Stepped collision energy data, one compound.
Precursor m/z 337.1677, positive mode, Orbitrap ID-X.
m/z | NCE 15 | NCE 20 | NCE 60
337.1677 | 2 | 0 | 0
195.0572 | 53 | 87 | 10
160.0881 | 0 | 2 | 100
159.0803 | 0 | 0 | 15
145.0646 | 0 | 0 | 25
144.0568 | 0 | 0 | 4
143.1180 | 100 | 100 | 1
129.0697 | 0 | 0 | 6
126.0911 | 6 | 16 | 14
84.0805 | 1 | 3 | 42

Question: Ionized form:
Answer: [M+H]+
Question: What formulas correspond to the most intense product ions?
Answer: 195.0572 C11H12ClO+; 159.0803 C11H11O+; 145.0646 C10H9O+; 143.1180 C7H15N2O+; 126.0911 C7H12NO+; 84.0805 C5H10N+
Question: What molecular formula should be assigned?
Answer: C18H25ClN2O2
Question: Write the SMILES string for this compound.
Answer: COc1ccc2c(c1Cl)C(NC1CCN(C(C)=O)CC1)CCC2
